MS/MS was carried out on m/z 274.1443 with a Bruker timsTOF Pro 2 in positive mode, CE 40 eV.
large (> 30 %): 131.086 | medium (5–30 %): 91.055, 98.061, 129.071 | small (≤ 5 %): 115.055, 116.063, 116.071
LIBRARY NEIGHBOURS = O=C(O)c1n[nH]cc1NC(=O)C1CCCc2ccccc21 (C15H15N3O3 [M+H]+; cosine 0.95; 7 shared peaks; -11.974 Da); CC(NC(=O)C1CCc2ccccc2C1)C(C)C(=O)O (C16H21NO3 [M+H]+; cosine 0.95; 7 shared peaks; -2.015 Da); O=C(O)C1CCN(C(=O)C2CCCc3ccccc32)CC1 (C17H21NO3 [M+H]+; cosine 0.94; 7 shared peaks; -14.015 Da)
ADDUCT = [M+H]+
CANDIDATE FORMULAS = C7H21FN5O3P (+1.5 ppm), C16H19NO3 (+1.9 ppm), C13H20FNO4 (-2.2 ppm); 13 CHNOPSFCl formulas within 10 ppm
FORMULA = C16H19NO3
FRAGMENTS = 131.086 C10H11+; 129.071 C10H9+; 116.071 C5H10NO2+; 116.063 C9H8+; 98.061 C5H8NO+; 91.055 C7H7+
SMILES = O=C(O)C1CCN(C(=O)C2CCCc3ccccc32)C1
